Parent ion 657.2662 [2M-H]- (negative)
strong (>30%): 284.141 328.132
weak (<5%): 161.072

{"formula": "C17H19N3O4", "rdbe": "10", "smiles": "O=C(O)C1c2ccoc2CCN1C(=O)Cc1n[nH]c2c1CCCC2", "instrument": "Bruker timsTOF Pro 2", "collision_energy": "40 eV", "ccs": "243.9"}
